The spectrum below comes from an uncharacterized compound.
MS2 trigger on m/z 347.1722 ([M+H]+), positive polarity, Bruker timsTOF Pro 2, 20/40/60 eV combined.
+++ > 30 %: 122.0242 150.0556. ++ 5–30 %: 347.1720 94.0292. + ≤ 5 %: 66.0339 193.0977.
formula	C17H22N4O4
smiles	CCOc1ccc(C(=O)N2CCOC(c3nnc(C(C)C)o3)C2)cn1
name	4-(6-ethoxypyridine-3-carbonyl)-2-[5-(propan-2-yl)-1,3,4-oxadiazol-2-yl]morpholine
